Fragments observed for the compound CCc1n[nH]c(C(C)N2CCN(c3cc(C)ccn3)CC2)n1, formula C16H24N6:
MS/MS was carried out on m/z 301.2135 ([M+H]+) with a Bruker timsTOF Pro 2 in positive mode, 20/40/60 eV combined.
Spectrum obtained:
92.0499 | 24%;
98.0715 | 2%;
108.0808 | 2%;
109.0638 | 5%;
109.0764 | 5%;
124.0874 | 22%;
133.0766 | 5%;
135.0922 | 89%;
145.0764 | 3%;
146.0841 | 5%;
161.1079 | 54%;
178.1346 | 3%;
204.1504 | 100%;
301.2147 | 22%
CCS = 175.1
